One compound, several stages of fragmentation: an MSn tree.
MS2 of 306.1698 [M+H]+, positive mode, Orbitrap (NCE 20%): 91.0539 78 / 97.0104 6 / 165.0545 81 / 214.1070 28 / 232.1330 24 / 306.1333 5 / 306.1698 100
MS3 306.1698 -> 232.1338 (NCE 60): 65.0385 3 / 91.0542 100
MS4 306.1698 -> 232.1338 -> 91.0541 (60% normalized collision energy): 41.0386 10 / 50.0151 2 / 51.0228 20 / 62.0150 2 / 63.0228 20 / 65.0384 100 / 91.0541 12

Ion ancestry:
C17H24NO4+ -(C3H6O2)-> C14H18NO2+ -(C7H11NO2)-> C7H7+
1. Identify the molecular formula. C17H23NO4
2. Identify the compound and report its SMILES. CCOC(=O)C1CCC(C(=O)OCC)N1Cc1ccccc1
